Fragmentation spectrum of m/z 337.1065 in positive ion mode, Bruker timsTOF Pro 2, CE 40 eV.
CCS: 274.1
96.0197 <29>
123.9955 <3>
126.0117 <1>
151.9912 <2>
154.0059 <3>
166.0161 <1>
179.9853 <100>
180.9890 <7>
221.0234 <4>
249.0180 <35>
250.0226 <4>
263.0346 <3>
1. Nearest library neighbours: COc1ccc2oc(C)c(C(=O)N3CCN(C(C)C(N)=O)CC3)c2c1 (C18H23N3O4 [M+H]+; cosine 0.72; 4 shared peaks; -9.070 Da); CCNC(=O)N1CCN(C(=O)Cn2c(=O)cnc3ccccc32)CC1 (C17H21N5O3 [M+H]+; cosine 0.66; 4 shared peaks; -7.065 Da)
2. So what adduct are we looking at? [M+H]+
3. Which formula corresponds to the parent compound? C15H17ClN4O3
4. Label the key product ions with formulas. 249.0180 C10H6ClN4O2+; 179.9853 C8H3ClNO2+; 154.0059 C7H5ClNO+; 96.0197 C3H2N3O+
5. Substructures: ester, amide, methoxy, benzene ring, aryl chloride
6. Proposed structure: COC(=O)c1cc(NC(=O)c2ncn(C(C)(C)C)n2)ccc1Cl
7. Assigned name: methyl 5-(1-tert-butyl-1H-1,2,4-triazole-3-amido)-2-chlorobenzoate
